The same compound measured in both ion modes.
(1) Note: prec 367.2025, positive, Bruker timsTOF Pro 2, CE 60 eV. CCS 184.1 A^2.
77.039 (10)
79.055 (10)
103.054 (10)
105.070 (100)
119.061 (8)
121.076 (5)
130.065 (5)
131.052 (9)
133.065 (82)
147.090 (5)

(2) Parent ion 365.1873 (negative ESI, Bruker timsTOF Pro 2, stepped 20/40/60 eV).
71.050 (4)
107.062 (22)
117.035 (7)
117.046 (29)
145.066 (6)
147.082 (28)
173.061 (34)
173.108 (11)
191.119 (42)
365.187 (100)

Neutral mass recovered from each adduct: 366.1952 from 367.2025 as [M+H]+; 366.1946 from 365.1873 as [M-H]-.
What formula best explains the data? C22H26N2O3. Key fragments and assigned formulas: from the [M-H]- precursor, 191.119 C11H15N2O-; 173.061 C11H9O2-; 147.082 C10H11O-; 117.046 C7H5N2-; 107.062 C6H7N2-. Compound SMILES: O=C(CC1CCOc2ccccc21)Nc1ccccc1N1CCC(O)CC1.
